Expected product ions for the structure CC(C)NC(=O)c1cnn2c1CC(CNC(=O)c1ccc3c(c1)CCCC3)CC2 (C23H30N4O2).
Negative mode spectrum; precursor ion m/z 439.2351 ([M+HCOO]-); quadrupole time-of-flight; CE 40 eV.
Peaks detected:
[218.1301,100%] (C12H16N3O-),[393.2308,68%] (C23H29N4O2-),[174.0927,22%] (C11H12NO-),[133.0766,12%] (C8H9N2-),[308.1800,5%]
CCS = 211.8
